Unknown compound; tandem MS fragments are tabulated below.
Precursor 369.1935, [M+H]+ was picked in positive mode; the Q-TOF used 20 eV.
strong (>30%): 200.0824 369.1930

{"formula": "C20H24N4O3", "smiles": "C12CCCCC1CC(C(=O)O)N2C(=O)CCc1nncn1-c1ccccc1"}
